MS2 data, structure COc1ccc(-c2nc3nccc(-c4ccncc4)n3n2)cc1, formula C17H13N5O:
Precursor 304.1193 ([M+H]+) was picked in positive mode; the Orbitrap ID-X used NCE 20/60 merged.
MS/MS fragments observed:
108.0569|2(C7H8O+) 122.0599|3 130.0525|3 156.0555|23 157.0635|16 174.0663|3 261.1011|17 289.0961|15(C16H11N5O+) 304.1194|100(C17H14N5O+)
